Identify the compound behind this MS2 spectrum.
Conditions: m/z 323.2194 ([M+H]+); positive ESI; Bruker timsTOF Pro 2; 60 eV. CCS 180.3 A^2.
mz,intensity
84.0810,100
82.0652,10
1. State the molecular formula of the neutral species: C15H26N6O2
2. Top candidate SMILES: CN(C)c1noc(CN2CCN(C(=O)C3CCCN3C)CC2)n1
3. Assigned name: N,N-dimethyl-5-{[4-(1-methylpyrrolidine-2-carbonyl)piperazin-1-yl]methyl}-1,2,4-oxadiazol-3-amine
